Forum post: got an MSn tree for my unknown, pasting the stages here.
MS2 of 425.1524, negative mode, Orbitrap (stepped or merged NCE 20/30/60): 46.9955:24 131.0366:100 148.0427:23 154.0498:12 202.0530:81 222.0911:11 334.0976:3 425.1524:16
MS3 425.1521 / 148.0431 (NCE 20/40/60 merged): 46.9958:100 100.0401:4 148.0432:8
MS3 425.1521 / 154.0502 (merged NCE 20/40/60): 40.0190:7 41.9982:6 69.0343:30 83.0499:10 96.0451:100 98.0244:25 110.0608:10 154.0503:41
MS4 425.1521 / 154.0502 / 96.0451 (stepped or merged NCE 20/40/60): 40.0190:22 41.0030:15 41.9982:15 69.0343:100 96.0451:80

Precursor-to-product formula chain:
C23H25N2O4S-, minus C18H15NO2 gives C5H10NO2S-
C23H25N2O4S-, minus C16H17NOS gives C7H8NO3-, minus C2H2O2 gives C5H6NO-
Precursor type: [M-H]-. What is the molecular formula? C23H26N2O4S. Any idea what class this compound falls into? Amino acids, peptides, and analogues. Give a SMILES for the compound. CSCCC(NC(=O)CCn1ccc2ccc(OCc3ccccc3)cc21)C(=O)O.
